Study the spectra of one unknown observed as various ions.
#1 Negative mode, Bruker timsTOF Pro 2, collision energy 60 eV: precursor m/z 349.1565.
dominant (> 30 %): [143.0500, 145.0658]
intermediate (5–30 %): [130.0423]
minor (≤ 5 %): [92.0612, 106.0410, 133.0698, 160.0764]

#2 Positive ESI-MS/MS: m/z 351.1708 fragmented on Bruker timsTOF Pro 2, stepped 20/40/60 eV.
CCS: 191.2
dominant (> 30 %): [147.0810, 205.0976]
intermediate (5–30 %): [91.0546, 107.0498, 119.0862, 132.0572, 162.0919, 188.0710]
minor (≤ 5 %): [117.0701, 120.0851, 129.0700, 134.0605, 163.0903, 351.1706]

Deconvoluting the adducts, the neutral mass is 350.1638 from 349.1565 as [M-H]-; 350.1635 from 351.1708 as [M+H]+.
What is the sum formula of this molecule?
C21H22N2O3
Fragmentation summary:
from the [M+H]+ precursor, 205.0976 C11H13N2O2+; 188.0710 C11H10NO2+; 147.0810 C10H11O+; 107.0498 C7H7O+; 91.0546 C7H7+
Annotation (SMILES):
C1CCc2c(O)cccc2C1NC(=O)c1ccc2c(c1)CCC(=O)N2C
Identity:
N-(5-hydroxy-1,2,3,4-tetrahydronaphthalen-1-yl)-1-methyl-2-oxo-1,2,3,4-tetrahydroquinoline-6-carboxamide
